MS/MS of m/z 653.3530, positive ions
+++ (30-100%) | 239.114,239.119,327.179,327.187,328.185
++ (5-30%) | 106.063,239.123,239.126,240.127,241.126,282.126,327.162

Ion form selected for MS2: [2M+H]+. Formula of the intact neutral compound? C18H22N4O2. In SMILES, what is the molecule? c1cc(NC(=O)CCc2cccnc2)ccc1CNC(=O)NCC. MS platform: Bruker timsTOF Pro 2. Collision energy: 40 eV.
